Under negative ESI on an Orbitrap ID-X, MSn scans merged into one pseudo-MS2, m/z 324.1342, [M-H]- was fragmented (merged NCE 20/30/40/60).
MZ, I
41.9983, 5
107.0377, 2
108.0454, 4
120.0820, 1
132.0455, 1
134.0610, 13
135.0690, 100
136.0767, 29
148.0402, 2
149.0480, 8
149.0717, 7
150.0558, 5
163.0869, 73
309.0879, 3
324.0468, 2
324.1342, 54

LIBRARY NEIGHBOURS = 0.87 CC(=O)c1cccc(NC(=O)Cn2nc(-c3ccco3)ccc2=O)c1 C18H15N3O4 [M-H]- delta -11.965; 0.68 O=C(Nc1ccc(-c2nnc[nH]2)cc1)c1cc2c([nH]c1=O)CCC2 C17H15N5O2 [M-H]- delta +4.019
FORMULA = C18H19N3O3
FRAGMENTS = 163.0869 C9H11N2O-; 136.0767 C8H10NO-; 135.0690 C8H9NO-
DIAGNOSTIC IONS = 41.9983 = cyanate
SMILES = CC(=O)c1ccc(NC(=O)Cn2nc3c(cc2=O)CCCC3)cc1
